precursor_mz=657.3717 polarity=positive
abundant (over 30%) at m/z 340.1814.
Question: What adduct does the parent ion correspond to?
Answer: [2M+Na]+
Question: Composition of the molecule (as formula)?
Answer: C15H25F2N3O2
Question: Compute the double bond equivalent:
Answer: 4
Question: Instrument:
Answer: Bruker timsTOF Pro 2
Question: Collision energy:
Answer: 20 eV
Question: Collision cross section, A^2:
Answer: 251.4
